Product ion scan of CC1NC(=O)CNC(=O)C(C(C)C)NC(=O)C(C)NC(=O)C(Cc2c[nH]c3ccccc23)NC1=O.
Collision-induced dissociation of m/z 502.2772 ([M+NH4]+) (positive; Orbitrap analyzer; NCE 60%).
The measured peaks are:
230.129 (rel. 12), 187.087 (rel. 22), 185.108 (rel. 10), 171.092 (rel. 12), 170.060 (rel. 11), 159.092 (rel. 66) (C10H11N2+), 158.097 (rel. 10), 132.081 (rel. 28) (C9H10N+), 130.065 (rel. 31) (C9H8N+), 129.102 (rel. 15), 99.055 (rel. 23), 72.081 (rel. 100) (C4H10N+)
